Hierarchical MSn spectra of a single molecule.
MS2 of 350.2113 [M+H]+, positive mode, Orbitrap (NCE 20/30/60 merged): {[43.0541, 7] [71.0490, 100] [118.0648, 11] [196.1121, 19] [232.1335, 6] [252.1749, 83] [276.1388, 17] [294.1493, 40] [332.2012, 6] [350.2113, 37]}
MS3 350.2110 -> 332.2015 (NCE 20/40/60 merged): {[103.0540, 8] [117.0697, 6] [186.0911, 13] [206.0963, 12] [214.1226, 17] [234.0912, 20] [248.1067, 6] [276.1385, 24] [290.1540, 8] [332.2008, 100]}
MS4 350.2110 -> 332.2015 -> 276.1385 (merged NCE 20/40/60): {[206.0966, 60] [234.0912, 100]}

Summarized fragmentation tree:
C23H28NO2+ -(H2O)-> C23H26NO+ -(C4H8)-> C19H18NO+
1. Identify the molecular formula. C23H27NO2
2. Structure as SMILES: CC1(c2ccccc2)CC(C)(C)N(C(=O)C2CCCO2)c2ccccc21
